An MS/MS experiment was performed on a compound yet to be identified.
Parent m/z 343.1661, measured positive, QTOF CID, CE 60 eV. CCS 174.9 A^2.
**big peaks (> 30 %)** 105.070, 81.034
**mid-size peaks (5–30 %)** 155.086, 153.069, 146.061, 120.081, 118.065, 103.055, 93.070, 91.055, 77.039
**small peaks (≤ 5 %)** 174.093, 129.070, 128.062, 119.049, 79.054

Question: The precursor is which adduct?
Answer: [M+H]+
Question: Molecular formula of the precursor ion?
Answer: C19H23N2O4+
Question: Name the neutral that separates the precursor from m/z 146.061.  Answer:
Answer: C10H15NO3
Question: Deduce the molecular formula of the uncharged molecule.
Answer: C19H22N2O4
Question: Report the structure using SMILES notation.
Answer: COCc1ccccc1CNC(=O)C1CC(=O)N(Cc2ccco2)C1
Question: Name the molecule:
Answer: 1-[(furan-2-yl)methyl]-N-{[2-(methoxymethyl)phenyl]methyl}-5-oxopyrrolidine-3-carboxamide
